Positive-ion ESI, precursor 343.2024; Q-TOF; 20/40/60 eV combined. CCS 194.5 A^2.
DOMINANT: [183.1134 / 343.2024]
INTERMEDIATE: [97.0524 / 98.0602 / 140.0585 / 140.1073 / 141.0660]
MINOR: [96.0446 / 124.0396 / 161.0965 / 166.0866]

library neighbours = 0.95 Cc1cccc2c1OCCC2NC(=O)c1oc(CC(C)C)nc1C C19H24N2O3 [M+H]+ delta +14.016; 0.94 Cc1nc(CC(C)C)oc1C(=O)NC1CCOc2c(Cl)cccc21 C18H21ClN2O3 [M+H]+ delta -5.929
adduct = [M+H]+
candidate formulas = C12H28ClFN6O2 (+1.4 ppm), C20H26N2O3 (+2.3 ppm), C11H31N6O2PS (-4.6 ppm), C20H26F4 (-5.7 ppm); 39 CHNOPSFCl formulas within 10 ppm
formula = C20H26N2O3
fragments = 183.1134 C9H15N2O2+, 140.1073 C8H14NO+, 140.0585 C6H8N2O2+
smiles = Cc1nc(CC(C)C)oc1C(=O)NC1CC(C)(C)Oc2ccccc21
